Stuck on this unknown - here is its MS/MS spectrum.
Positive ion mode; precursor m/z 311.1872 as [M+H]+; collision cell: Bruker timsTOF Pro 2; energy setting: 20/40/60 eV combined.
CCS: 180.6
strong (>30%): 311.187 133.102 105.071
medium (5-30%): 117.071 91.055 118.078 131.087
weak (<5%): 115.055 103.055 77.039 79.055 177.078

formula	C18H22N4O
smiles	CC(C)c1ccc(CN(C(=O)c2cncnc2N)C2CC2)cc1
